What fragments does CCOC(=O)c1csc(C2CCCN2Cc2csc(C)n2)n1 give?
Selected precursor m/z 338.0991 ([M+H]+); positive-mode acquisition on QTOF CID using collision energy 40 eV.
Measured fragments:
strong [over 30%]: 181.080,112.022. medium [5 to 30%]: 70.995. weak [up to 5%]: 183.078,114.018.
Ion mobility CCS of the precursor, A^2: 173.2
